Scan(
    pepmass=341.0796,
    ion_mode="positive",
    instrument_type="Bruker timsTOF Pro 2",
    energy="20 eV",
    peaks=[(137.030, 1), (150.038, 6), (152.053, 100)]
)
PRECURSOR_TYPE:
[M+H]+
Write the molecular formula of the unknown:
C15H17FN2O2S2
Main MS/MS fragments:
152.053 C8H10NS+; 150.038 C8H8NS+
Unsaturation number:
8
Output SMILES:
Cc1cnc(C(NS(=O)(=O)c2c(C)cccc2F)C2CC2)s1
